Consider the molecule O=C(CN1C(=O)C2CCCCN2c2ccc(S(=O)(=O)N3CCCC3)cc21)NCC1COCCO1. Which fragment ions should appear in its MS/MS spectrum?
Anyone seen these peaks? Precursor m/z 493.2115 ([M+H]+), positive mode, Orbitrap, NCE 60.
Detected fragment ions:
320.143, 94 (C16H22N3O2S+)
292.112, 21
257.092, 15 (C14H13N2O3+)
229.097, 46 (C13H13N2O2+)
214.110, 20
201.102, 33 (C12H13N2O+)
199.123, 18 (C13H15N2+)
187.123, 100 (C12H15N2+)
